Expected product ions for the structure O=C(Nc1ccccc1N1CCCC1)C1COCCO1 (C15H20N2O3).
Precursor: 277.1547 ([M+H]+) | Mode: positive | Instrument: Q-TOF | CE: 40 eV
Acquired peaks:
87.0440 100 C4H7O2+
171.0921 48 C11H11N2+
163.1233 42 C10H15N2+
173.1078 39 C11H13N2+
159.0923 30 C10H11N2+
161.1079 27 C10H13N2+
169.0766 22 C11H9N2+
145.0768 20 C9H9N2+
132.0685 18 C8H8N2+
259.1442 18 C15H19N2O2+
162.1144 17
119.0606 17 C7H7N2+
187.1231 16 C12H15N2+
197.1085 15 C13H13N2+
121.0765 14 C7H9N2+
131.0608 14 C8H7N2+
Collision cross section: 163.0
